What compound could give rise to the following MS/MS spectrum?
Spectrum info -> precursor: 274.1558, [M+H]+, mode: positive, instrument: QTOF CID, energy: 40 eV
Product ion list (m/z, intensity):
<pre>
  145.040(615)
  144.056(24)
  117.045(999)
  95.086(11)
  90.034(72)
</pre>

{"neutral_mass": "273.1477", "precursor_ion": "C15H20N3O2+", "formula": "C15H19N3O2", "rdbe": "8", "smiles": "O=C(NCC(CO)C1CCC1)c1cc2cccn2cn1", "name": "N-(2-cyclobutyl-3-hydroxypropyl)pyrrolo[1,2-c]pyrimidine-3-carboxamide"}
